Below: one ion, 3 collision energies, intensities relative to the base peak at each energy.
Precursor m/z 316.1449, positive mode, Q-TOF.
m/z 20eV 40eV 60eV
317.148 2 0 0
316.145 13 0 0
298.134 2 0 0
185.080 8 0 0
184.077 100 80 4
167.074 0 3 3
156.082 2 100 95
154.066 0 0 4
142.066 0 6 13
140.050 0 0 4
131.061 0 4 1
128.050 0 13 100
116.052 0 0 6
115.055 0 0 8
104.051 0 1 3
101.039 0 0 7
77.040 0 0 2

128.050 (C9H6N+) becomes the base peak at high energy, while 184.077 (C12H10NO+) holds that role at low energy.
Determine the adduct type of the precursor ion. [M+H]+
Formula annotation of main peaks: 184.077 C12H10NO+; 156.082 C11H10N+; 142.066 C10H8N+; 128.050 C9H6N+
Suggest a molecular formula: C20H17N3O
Assigned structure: O=C(CCc1ccc2ccccc2n1)Nc1cccc2cc[nH]c12
